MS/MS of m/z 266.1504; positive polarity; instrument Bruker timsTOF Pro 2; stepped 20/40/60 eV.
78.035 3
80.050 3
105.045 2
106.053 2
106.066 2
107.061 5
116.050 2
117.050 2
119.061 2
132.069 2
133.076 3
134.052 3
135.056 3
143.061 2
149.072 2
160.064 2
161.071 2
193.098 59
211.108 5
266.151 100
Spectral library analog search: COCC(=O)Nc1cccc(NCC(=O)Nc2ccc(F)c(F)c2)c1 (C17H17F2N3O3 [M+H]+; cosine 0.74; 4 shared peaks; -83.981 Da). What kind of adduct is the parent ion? [M+H]+. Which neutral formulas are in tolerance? C13H19N3O3 (+1.8 ppm), C10H20FN3O4 (-2.5 ppm), C11H24NO4P (-4.4 ppm), C12H24ClNO3 (-5.1 ppm), C11H16FN7 (-7.5 ppm); 10 CHNOPSFCl formulas within 10 ppm. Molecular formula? C13H19N3O3. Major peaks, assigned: 193.098 C10H13N2O2+, 107.061 C6H7N2+, 80.050 C5H6N+. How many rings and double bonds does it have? 6. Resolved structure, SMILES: COC1CN(c2ccnc(C(=O)N(C)C)c2)CC1O.
